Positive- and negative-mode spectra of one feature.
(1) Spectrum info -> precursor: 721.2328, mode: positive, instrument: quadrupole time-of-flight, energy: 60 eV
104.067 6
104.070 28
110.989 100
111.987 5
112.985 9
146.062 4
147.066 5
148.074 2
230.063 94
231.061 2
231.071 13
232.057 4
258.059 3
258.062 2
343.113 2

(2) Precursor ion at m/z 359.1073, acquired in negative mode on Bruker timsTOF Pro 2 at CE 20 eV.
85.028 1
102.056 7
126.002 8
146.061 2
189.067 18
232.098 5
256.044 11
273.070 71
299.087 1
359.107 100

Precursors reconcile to 360.1128 from 721.2328 as [2M+H]+; 360.1146 from 359.1073 as [M-H]-.
1. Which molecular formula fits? C18H20N2O4S
2. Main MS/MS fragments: from the [2M+H]+ precursor, 258.059 C14H12NO2S+; 230.063 C13H12NOS+; 110.989 C5H3OS+; 104.070 C4H10NO2+
3. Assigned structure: CC(CC(=O)O)NC(=O)C(Cc1ccccc1)NC(=O)c1cccs1
4. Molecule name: 3-{3-phenyl-2-[(thiophen-2-yl)formamido]propanamido}butanoic acid
